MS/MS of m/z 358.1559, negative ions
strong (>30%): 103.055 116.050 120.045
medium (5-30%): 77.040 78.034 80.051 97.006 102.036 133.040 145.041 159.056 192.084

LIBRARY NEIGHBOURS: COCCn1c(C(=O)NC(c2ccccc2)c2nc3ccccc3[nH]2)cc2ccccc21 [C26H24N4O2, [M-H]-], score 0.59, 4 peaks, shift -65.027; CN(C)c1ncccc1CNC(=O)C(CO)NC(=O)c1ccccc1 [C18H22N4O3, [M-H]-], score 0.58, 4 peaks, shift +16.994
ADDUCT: [M-H]-
FORMULA: C22H21N3O2
GROUPS: amide, benzene ring, pyridine
SMILES: O=C(NC(Cc1ccccc1)C(=O)NCc1ccccn1)c1ccccc1
INSTRUMENT: Bruker timsTOF Pro 2
COLLISION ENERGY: 60 eV
CCS: 190.1
